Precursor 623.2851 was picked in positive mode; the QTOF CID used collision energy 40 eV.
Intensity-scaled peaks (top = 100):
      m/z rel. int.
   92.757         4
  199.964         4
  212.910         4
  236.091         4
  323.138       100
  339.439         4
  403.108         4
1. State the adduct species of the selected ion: [2M+Na]+
2. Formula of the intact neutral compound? C17H20N2O3
3. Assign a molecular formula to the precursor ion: C34H40N4NaO6+
